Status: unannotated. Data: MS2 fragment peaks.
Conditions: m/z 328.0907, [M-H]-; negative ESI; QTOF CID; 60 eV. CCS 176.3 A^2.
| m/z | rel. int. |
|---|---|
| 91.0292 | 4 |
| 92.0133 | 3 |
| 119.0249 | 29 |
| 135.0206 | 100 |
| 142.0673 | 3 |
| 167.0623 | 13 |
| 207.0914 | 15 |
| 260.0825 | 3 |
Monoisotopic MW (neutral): 329.0976
What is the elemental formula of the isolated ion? C17H12F2N3O2-
Formula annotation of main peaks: 135.0206 C6H3N2O2-, 119.0249 C6H3N2O-, 92.0133 C5H2NO-, 91.0292 C5H3N2-
Give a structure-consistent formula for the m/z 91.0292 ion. C5H3N2-
What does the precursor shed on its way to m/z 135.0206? C11H9F2N
Candidate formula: C17H13F2N3O2
Sum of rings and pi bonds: 12
Contained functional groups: amide; benzene ring; pyridine
Proposed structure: Cc1ccc2cc(C(=O)Nc3ncccc3OC(F)F)ccc2n1
